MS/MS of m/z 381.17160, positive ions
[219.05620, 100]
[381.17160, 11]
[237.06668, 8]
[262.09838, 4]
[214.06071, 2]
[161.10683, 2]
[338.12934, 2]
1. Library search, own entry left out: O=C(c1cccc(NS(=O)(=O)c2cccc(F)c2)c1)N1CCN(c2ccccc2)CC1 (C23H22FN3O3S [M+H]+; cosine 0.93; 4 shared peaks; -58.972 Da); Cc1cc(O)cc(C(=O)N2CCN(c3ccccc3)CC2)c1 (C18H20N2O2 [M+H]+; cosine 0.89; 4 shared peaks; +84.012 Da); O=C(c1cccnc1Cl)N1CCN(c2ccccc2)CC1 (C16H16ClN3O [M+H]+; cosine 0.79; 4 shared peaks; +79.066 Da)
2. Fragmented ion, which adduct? [M+H]+
3. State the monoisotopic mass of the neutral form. 380.1649
4. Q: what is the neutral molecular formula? C21H21FN4O2
5. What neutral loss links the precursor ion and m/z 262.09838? C8H9N
6. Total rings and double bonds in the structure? 13
7. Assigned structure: c1ccc(N2CCN(C(=O)c3nn(-c4ccc(F)cc4)cc3OC)CC2)cc1
8. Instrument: Orbitrap ID-X
9. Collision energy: NCE 30
